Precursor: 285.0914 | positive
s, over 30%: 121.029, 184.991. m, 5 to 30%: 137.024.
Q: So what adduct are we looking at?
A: [M+H]+
Q: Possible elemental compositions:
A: C17H13FO3 (-2.6 ppm), C11H21ClO4S (-2.8 ppm), C12H16N2O4S (+3.7 ppm), C12H17ClN4S (-7.5 ppm); 41 CHNOPSFCl formulas within 10 ppm
Q: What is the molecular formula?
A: C12H16N2O4S
Q: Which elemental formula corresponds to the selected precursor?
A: C12H17N2O4S+
Q: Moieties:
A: primary amine, sulfonamide, benzene ring, piperidine
Q: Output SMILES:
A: NC1CCCN(S(=O)(=O)c2ccc3c(c2)OCO3)C1
Q: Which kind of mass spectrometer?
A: Bruker timsTOF Pro 2
Q: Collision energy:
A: 40 eV
Q: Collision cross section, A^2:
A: 164.9
